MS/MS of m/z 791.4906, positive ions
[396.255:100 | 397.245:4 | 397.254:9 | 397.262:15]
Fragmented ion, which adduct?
[2M+H]+
What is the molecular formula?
C21H29N7O
Precursor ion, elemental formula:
C42H59N14O2+
Instrument:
Bruker timsTOF Pro 2
Energy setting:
20 eV
Collision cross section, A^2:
284.0
